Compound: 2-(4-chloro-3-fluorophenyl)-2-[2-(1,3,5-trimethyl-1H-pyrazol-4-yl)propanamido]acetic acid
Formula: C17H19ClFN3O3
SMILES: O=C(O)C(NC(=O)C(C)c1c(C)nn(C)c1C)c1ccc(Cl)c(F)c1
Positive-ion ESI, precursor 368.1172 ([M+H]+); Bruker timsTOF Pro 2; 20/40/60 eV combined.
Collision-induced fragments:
high [> 30 %]	137.108 [C8H13N2+] 368.118 [C17H20ClFN3O3+]
mid [5–30 %]	82.065 143.006 [C7H5ClF+]
low [≤ 5 %]	81.057 109.077 111.092 [C6H11N2+] 122.084 [C7H10N2+] 123.091 [C7H11N2+] 182.129 [C9H16N3O+] 183.113
Collision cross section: 182.1
